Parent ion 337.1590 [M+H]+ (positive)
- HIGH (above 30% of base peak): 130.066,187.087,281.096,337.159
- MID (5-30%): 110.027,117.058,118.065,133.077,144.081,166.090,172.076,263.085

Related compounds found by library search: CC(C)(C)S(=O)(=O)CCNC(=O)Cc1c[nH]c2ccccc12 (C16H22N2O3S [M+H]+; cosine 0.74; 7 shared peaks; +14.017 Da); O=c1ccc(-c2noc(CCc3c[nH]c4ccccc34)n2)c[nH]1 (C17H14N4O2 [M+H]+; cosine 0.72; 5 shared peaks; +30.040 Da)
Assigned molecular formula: C17H24N2O3S
Formula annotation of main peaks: 281.096 C13H17N2O3S+; 263.085 C13H15N2O2S+; 187.087 C11H11N2O+; 172.076 C11H10NO+; 166.090 C6H16NO2S+; 130.066 C9H8N+; 117.058 C8H7N+; 110.027 C2H8NO2S+
Enter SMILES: CC(C)(C)S(=O)(=O)CCNC(=O)CCn1ccc2ccccc21
MS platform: Bruker timsTOF Pro 2
Collision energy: stepped 20/40/60 eV
Collision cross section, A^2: 172.6
